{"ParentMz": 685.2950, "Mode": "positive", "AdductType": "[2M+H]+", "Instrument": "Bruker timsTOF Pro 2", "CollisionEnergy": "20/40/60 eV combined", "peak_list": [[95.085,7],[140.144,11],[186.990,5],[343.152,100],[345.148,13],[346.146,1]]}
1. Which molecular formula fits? C16H26N2O2S2
2. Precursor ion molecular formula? C32H53N4O4S4+
3. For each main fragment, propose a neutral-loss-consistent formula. 186.990 C7H7O2S2+; 140.144 C9H18N+; 95.085 C7H11+
4. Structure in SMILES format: CSc1ccccc1S(=O)(=O)NC1CCC(CN(C)C)CC1
